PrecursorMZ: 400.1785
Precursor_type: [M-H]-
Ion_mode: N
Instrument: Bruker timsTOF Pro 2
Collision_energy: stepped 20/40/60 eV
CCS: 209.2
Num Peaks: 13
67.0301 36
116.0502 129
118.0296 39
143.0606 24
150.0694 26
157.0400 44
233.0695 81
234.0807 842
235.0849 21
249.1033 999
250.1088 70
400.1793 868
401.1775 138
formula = C23H23N5O2
smiles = COc1ccc(-c2nn(-c3ccccc3)cc2C(=O)NCCCn2ccnc2)cc1
